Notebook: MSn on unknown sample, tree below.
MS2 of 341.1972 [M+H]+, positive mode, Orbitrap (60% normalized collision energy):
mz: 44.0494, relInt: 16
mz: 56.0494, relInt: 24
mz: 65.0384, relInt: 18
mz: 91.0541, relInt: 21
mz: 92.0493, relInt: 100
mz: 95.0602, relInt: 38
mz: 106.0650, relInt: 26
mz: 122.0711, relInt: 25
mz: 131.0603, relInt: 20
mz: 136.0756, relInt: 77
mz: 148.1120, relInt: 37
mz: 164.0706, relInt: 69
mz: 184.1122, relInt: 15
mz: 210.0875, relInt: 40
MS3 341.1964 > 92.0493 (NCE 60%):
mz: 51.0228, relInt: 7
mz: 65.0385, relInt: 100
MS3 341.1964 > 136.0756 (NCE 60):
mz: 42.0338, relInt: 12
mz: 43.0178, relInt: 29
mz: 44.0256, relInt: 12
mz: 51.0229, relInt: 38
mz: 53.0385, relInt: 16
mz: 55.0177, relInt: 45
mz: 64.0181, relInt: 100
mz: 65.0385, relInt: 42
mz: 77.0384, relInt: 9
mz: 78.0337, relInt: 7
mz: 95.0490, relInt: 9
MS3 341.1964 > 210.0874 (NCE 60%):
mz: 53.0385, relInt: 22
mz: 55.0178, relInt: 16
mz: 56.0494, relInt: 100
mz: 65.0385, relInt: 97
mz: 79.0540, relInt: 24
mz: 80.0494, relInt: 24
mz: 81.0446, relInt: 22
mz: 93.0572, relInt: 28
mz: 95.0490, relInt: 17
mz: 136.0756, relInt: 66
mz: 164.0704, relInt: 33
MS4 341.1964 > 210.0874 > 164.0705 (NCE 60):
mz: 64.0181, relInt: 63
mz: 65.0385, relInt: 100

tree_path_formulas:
C19H25N4O2+ -(C13H19N3O2)-> C6H6N+
C19H25N4O2+ -(C11H15N3O)-> C8H10NO+
Q: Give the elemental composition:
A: C19H24N4O2
Q: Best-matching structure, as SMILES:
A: CCCCc1ccc(NC(=O)c2ccc(N3CCOCC3)nn2)cc1
